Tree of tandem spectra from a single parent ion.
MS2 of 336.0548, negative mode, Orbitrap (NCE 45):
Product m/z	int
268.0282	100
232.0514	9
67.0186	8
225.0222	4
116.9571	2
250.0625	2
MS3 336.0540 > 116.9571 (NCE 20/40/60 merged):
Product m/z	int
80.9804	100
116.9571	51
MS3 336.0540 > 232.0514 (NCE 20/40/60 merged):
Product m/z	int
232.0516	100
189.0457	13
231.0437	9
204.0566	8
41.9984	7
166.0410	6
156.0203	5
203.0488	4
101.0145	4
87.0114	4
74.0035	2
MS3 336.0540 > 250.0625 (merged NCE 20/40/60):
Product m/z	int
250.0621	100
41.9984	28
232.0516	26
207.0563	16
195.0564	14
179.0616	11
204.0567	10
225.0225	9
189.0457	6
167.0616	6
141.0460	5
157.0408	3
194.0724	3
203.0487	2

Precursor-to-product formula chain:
C18H11ClN3O2- -(C4H5ClO)-> C14H6N3O-
adduct: [M-H]-
formula: C18H12ClN3O2
smiles: c1ccc2[nH]c(-c3cc(NC(=O)c4ccco4)ccc3Cl)nc2c1
